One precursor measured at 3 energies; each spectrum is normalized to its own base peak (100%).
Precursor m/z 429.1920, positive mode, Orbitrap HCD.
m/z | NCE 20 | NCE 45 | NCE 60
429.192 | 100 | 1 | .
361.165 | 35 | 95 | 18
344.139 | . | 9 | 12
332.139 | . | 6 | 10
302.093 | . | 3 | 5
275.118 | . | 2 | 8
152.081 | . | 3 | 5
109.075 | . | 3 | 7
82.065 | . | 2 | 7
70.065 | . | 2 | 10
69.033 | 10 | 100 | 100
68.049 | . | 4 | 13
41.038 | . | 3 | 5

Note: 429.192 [C25H25N4O3+] is the top peak at low CE, replaced by 69.033 [C4H5O+] once the energy is high.
Precursor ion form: [M+H]+
Major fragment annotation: 361.165 C21H21N4O2+, 344.139 C21H18N3O2+, 332.139 C20H18N3O2+, 69.033 C4H5O+, 68.049 C4H6N+
Chemical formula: C25H24N4O3
Chemical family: Phenylbenzofurans
Annotated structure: O=C(C1CC1)N1CCC(Cc2n[nH]c(=O)n2-c2ccc(-c3ccc4occc4c3)cc2)C1
